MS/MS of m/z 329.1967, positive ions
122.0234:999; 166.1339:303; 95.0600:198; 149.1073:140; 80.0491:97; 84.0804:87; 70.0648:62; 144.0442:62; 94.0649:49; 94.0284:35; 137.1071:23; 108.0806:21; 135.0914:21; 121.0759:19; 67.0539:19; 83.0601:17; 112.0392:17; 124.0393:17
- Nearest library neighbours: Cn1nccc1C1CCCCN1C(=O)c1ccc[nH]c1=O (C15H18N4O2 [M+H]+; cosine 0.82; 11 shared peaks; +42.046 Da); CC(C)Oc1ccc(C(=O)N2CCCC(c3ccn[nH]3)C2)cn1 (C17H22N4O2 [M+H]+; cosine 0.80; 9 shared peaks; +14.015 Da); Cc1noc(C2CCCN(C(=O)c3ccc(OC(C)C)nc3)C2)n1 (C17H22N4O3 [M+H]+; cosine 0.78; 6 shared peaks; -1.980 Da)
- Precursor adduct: [M+H]+
- Molecular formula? C18H24N4O2
- Which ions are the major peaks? 166.1339 C9H16N3+; 122.0234 C6H4NO2+; 95.0600 C5H7N2+
- Structure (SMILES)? CC(C)Oc1ccc(C(=O)N2CCCC(c3cnn(C)c3)C2)cn1
- Instrument: Orbitrap ID-X
- Energy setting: 60% (normalized)
